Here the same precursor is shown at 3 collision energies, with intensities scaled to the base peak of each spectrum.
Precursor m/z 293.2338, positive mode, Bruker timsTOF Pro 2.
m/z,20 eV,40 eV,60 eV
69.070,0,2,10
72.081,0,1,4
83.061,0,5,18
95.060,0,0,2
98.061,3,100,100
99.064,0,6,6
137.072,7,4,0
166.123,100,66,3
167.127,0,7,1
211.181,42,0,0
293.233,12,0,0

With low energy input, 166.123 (C10H16NO+) is the prominent product ion; with high energy input, 98.061 (C5H8NO+) is.
1. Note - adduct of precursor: [M+H]+
2. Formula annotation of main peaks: 211.181 C12H23N2O+, 166.123 C10H16NO+, 98.061 C5H8NO+, 83.061 C4H7N2+
3. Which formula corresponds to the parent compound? C16H28N4O
4. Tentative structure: Cc1cnn(CCC(=O)N(CCN(C)C)C2CCCC2)c1
